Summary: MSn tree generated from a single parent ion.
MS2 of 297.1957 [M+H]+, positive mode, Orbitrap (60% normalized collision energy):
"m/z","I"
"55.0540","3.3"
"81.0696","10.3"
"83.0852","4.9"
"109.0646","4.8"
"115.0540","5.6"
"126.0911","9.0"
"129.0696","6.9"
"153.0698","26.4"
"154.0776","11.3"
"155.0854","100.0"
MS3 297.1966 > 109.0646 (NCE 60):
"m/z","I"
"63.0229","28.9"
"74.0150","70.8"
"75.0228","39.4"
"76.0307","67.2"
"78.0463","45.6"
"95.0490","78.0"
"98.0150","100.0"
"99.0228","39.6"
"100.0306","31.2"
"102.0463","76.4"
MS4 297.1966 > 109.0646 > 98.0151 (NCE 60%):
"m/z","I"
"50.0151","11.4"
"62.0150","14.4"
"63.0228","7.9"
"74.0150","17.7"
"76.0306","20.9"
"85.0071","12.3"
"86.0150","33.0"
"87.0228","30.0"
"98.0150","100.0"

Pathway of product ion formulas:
C19H25N2O+ -(C12H16N2)-> C7H9O+
formula	C19H24N2O
smiles	CC(NC(=O)C1CCCC1CN)c1cccc2ccccc12
